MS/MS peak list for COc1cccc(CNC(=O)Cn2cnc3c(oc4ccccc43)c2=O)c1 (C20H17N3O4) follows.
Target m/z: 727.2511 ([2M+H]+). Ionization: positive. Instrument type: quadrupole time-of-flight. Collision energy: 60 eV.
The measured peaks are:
#1 121.0661 = 40 [C8H9O+]
#2 187.0510 = 14 [C10H7N2O2+]
#3 199.0511 = 59 [C11H7N2O2+]
#4 227.0457 = 100 [C12H7N2O3+]
